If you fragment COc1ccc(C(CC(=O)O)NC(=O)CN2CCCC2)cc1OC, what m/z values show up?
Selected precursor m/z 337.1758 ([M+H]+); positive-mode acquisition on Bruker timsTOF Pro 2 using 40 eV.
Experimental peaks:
84.0816:553[C5H10N+] 124.0526:103[C7H8O2+] 129.1030:56[C6H13N2O+] 139.0760:931[C8H11O2+] 150.0682:49[C9H10O2+] 165.0914:79[C10H13O2+] 167.0708:999[C9H11O3+] 209.0814:72[C11H13O4+]
